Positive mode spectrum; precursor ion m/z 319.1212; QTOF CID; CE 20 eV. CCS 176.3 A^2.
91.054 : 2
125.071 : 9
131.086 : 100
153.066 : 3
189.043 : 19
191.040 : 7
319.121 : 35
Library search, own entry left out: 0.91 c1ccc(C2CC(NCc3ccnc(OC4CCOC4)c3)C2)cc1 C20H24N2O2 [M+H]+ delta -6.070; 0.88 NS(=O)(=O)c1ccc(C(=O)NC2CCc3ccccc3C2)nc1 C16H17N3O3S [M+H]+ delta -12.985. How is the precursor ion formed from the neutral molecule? [M+H]+. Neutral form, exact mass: 318.1135. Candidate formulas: C10H18F4N4OS (+0.6 ppm), C17H19ClN2O2 (+1.3 ppm), C12H24F2O3S2 (+1.4 ppm), C15H24ClO3P (-3.9 ppm), C14H23ClN2O2S (-9.3 ppm); 60 CHNOPSFCl formulas within 10 ppm. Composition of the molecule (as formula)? C17H19ClN2O2. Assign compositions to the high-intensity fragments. 189.043 C7H10ClN2O2+, 131.086 C10H11+, 125.071 C6H9N2O+. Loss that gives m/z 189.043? C10H10. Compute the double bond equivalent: 9. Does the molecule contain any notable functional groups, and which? amide; benzene ring; aryl chloride. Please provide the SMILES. Cc1noc(Cl)c1CC(=O)N(C)C1CCc2ccccc2C1.
